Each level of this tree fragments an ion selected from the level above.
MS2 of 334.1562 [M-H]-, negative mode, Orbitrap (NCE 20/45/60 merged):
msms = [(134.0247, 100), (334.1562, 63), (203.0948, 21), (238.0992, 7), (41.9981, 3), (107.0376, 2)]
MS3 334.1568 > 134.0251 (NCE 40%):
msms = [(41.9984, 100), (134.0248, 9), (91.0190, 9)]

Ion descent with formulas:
C20H20N3O2- -(C13H16N2)-> C7H4NO2-
1. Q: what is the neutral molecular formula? C20H21N3O2
2. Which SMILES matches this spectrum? O=C(Nc1cccc(OCc2cn3ccccc3n2)c1)C1CCCC1
